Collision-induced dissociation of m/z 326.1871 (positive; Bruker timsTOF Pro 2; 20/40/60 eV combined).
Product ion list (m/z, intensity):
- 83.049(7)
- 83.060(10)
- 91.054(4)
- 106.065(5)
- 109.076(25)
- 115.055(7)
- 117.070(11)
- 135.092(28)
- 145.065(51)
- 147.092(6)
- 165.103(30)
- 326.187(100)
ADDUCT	[M+H]+
NEUTRAL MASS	325.1790
PRECURSOR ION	C19H24N3O2+
FRAGMENTS	165.103 C9H13N2O+; 145.065 C10H9O+; 135.092 C8H11N2+
DIAGNOSTIC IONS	91.054 = benzyl/tropylium
FORMULA	C19H23N3O2
RDBE	10
GROUPS	amide; benzene ring; imidazole
SMILES	Cn1cncc1C1CC(NC(=O)c2ccc3c(c2)CCC3)CCO1
